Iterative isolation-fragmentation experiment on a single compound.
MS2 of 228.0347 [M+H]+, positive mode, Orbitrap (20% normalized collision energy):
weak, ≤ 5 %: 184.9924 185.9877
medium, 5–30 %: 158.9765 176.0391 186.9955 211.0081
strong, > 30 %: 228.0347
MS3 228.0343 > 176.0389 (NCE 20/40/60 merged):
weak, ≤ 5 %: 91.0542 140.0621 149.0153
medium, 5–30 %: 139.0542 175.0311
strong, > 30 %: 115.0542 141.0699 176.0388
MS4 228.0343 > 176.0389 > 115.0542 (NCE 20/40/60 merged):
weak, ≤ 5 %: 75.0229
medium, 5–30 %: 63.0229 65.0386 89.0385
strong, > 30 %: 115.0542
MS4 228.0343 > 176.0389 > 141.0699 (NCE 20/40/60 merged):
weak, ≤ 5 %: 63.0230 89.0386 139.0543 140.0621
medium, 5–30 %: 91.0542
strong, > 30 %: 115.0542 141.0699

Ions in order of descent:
C11H12Cl2N+ -(ClH3N)-> C11H9Cl+ -(C2H2Cl)-> C9H7+
C11H12Cl2N+ -(ClH3N)-> C11H9Cl+ -(Cl)-> C11H9+
formula	C11H11Cl2N
smiles	Clc1ccc(C23CNCC2C3)cc1Cl
name	Amitifadine
